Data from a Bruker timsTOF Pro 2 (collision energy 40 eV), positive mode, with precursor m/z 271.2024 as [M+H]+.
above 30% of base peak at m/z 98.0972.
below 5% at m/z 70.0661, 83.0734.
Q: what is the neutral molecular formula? C14H26N2O3. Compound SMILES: CCN(CC(=O)N1CC(OC)CC1COC)C1CC1. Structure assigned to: 2-[cyclopropyl(ethyl)amino]-1-[(2S,4S)-4-methoxy-2-(methoxymethyl)pyrrolidin-1-yl]ethan-1-one.
